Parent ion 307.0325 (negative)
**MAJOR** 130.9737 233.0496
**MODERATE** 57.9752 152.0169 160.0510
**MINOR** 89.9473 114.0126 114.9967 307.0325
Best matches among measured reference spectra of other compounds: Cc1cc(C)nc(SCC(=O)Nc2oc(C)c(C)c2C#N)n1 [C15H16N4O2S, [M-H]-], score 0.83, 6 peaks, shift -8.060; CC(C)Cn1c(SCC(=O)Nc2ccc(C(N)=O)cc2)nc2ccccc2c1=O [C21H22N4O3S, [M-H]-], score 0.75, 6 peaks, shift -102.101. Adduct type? [M-H]-. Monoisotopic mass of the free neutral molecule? 308.0402. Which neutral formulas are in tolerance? C12H12N4O2S2 (-1.3 ppm), C14H13ClN2O2S (+3.7 ppm), C20H5FN2O (+3.8 ppm); 44 CHNOPSFCl formulas within 5 ppm. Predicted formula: C12H12N4O2S2. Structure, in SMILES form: Cc1nnc(SCC(=O)Nc2oc(C)c(C)c2C#N)s1. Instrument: Orbitrap ID-X. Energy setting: NCE 30.
